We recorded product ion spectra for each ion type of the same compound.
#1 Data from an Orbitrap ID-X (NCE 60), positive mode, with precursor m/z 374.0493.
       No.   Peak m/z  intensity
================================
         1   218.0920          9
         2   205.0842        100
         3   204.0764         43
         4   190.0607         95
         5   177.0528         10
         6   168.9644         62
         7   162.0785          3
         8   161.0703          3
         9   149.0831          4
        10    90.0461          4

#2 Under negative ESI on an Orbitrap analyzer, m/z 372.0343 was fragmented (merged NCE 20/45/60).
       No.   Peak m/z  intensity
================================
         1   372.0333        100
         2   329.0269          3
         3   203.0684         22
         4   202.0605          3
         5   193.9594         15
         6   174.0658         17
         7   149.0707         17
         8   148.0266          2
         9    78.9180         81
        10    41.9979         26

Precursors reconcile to 373.0420 from 374.0493 as [M+H]+, 373.0416 from 372.0343 as [M-H]-.
- Give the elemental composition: C17H16BrN3O2
- MS2 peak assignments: from the [M+H]+ precursor, 205.0842 C10H11N3O2+; 204.0764 C10H10N3O2+; 190.0607 C9H8N3O2+; 177.0528 C8H7N3O2+; 168.9644 C7H6Br+
- Enter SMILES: O=c1[nH]n2c(=O)c3c([nH]c2c1Cc1cccc(Br)c1)CCCC3
